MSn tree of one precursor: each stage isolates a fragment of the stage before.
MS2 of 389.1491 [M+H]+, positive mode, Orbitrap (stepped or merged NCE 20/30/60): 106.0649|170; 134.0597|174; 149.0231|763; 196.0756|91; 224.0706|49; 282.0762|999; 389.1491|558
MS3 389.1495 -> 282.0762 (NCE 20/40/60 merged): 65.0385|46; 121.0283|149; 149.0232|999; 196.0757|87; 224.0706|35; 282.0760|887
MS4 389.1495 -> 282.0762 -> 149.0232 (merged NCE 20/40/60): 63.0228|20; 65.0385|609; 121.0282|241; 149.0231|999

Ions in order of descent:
C23H21N2O4+ -(C7H9N)-> C16H12NO4+ -(C8H7NO)-> C8H5O3+
Formula: C23H20N2O4
Smiles: Cc1ccc(C(=O)N(C)c2ccccc2)cc1NC(=O)c1ccc2c(c1)OCO2
